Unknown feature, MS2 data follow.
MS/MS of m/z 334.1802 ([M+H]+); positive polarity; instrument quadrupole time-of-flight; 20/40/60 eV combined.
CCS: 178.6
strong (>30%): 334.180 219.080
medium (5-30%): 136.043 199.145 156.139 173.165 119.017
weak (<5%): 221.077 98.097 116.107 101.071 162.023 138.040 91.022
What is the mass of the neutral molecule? 333.1722
Parent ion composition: C14H28N3O4S+
Fragment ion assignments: 219.080 C8H15N2O3S+; 199.145 C10H19N2O2+; 173.165 C9H21N2O+; 156.139 C9H18NO+; 136.043 C4H10NO2S+
Any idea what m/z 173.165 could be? C9H21N2O+
Which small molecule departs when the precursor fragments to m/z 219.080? C6H13NO
Candidate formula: C14H27N3O4S
Degrees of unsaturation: 3
functional_groups: tertiary amine, urea, morpholine
SMILES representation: CC1CN(C(C)CNC(=O)NC2CCS(=O)(=O)C2)CC(C)O1
